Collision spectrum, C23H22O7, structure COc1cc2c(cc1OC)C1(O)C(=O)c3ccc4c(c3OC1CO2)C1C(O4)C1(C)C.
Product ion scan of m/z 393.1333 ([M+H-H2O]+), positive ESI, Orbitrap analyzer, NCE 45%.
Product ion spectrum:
intense, > 30 %	191.0706 [C11H11O3+]
moderate, 5–30 %	107.0491 [C7H7O+] 147.0443 [C9H7O2+] 176.0471 [C10H8O3+] 335.0929 [C20H15O5+] 347.0916 [C21H15O5+] 350.1170 [C21H18O5+] 365.1396 [C22H21O5+] 393.1336 [C23H21O6+]
faint, ≤ 5 %	321.1137 [C20H17O4+] 333.1137 [C21H17O4+]
